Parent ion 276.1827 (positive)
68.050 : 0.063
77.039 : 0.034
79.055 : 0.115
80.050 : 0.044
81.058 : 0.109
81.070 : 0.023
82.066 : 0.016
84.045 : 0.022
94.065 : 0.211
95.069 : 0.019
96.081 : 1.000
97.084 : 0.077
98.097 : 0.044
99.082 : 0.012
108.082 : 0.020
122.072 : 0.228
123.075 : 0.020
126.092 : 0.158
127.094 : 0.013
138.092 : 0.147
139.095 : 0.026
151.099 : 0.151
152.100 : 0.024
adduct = [M+H]+
neutral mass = 275.1746
formula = C14H21N5O
precursor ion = C14H22N5O+
groups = secondary amine
smiles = n12ncnc1CCC(NCc1ncc(C(C)(C)C)o1)C2
instrument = Bruker timsTOF Pro 2
collision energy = 40 eV
ccs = 173.7
